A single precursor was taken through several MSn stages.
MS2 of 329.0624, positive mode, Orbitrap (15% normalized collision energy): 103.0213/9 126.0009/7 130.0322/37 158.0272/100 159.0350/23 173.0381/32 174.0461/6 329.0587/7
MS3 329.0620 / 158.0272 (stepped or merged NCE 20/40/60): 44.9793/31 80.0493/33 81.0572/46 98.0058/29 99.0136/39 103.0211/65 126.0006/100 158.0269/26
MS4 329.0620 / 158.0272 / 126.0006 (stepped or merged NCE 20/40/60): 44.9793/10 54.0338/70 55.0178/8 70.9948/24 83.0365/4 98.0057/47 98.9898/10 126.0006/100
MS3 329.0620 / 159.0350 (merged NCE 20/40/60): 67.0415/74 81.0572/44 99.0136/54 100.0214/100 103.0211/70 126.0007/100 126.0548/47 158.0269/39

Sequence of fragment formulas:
C13H17N2O4S2+, minus C7H9NO2S gives C6H8NO2S+, minus CH4O gives C5H4NOS+
C13H17N2O4S2+, minus C7H8NO2S gives C6H9NO2S+
Precursor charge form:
[M+H]+
Determine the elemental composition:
C13H16N2O4S2
Compound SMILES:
c1cc(S(=O)(=O)NN=C2CSC(C(=O)OC)C2)ccc1C
